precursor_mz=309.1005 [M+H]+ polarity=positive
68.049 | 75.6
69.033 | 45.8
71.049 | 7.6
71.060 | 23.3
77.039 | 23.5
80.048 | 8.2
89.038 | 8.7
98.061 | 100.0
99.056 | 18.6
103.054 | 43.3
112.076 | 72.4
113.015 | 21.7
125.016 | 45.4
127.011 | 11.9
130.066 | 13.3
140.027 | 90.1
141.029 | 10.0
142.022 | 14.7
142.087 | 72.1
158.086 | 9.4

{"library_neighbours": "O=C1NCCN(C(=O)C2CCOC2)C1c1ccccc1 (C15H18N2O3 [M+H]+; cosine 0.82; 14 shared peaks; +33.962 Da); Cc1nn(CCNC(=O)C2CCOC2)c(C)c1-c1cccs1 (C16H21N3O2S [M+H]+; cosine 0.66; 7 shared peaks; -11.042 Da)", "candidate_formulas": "C7H19Cl2FN6O2 (+0.5 ppm), C15H17ClN2O3 (+1.5 ppm), C14H22Cl2O3 (-4.5 ppm), C9H19ClF2N2O5 (-5.9 ppm); 55 CHNOPSFCl formulas within 10 ppm", "formula": "C15H17ClN2O3", "diagnostic_ions": "125.016 = chlorobenzyl; 77.039 = phenyl", "groups": "amide; lactam; benzene ring; piperazine; aryl chloride", "smiles": "c1(Cl)ccccc1C1C(=O)NCCN1C(=O)C1CCOC1", "instrument": "Bruker timsTOF Pro 2", "collision_energy": "60 eV", "ccs": "164.5"}
